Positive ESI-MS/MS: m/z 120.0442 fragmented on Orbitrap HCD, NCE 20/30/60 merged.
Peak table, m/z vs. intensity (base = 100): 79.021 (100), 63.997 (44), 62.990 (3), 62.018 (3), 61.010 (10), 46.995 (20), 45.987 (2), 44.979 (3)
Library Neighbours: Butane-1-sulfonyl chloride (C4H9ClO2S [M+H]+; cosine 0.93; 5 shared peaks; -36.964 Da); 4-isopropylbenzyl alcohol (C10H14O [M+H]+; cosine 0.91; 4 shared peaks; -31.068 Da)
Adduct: [M+H-2H2O]+
Formula: C7H9NO3
